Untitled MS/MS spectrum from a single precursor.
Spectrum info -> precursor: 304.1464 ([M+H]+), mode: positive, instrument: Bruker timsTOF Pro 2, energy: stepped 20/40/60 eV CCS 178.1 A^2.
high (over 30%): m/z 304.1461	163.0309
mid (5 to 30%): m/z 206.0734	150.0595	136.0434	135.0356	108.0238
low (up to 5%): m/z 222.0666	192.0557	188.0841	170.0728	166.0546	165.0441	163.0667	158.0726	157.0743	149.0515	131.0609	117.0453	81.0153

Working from [M+H]+: M = 304.1464 - 1.0073 = 303.1391 Da.
Accurate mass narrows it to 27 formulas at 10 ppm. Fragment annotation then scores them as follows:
C17H22NO2P +1.0 ppm, 92%
C7H20F2N7O2P +2.3 ppm, 72%
C16H18FN3O2 +2.7 ppm, 93%
C11H21N5O3S +8.6 ppm, 85%
Candidates C16H18FN3O2 and C17H22NO2P share identical fragment coverage; final call C16H18FN3O2 (+2.7 ppm, RDBE 9).
Major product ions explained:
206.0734 C10H9FN3O+, loss of C6H10O
163.0309 C8H4FN2O+, loss of C8H15NO
136.0434 C7H5FN2+, loss of C9H14NO2
135.0356 C7H4FN2+, loss of C9H15NO2
Annotation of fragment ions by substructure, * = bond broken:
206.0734 *CCN(*)C(=O)c1ccc2[nH]cnc2c1F
163.0309 *C(=O)c1ccc2[nH]cnc2c1F
136.0434 *c1ccc2[nH]cnc2c1F
135.0356 *c1ccc2[nH]cnc2c1F
Taken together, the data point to c1cc2[nH]cnc2c(F)c1C(=O)N1CCOCC1(C)C1CC1 (C16H18FN3O2).
